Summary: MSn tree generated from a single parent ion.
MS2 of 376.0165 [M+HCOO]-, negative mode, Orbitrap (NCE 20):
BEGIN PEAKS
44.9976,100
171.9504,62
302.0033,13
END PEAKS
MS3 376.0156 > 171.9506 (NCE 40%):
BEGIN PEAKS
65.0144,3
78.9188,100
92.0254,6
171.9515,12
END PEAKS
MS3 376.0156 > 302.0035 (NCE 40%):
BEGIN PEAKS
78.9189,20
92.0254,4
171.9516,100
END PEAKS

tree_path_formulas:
C13H11BrN7O2- -(C9H8N4O2)-> C4H3BrN3-
{"formula": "C12H10BrN7", "smiles": "Brc1cnc(NCc2cn(-c3ccncc3)nn2)nc1"}
